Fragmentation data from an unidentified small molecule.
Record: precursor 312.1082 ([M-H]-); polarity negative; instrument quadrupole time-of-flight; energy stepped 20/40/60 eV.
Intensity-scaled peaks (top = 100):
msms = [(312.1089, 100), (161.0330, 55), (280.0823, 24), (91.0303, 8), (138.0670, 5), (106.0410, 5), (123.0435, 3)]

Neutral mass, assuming [M-H]-: 312.1082 + 1.0073 = 313.1155 Da.
formula_candidates=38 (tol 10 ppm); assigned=C13H14F3N5O; error=+1.4 ppm; rdbe=8
Fragment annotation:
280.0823 C12H9F3N5-, loss of methanol (CH4O)
161.0330 C6H4F3N2-, loss of C7H9N3O
138.0670 C6H8N3O-, loss of C7H5F3N2
106.0410 C5H4N3-, loss of C8H9F3N2O
91.0303 C5H3N2-, loss of C8H10F3N3O
What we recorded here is 2-[(2S,4R)-4-methoxy-2-(1H-1,2,4-triazol-5-yl)pyrrolidin-1-yl]-6-(trifluoromethyl)pyridine, with formula C13H14F3N5O and SMILES COC1CC(c2ncn[nH]2)N(c2cccc(C(F)(F)F)n2)C1.
